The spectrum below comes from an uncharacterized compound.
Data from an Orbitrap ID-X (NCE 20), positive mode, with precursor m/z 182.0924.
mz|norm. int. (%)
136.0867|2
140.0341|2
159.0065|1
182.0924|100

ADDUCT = [M+H]+
FORMULA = C8H11N3O2
SMILES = Cc1nc2n(n1)CC(C(=O)O)CC2
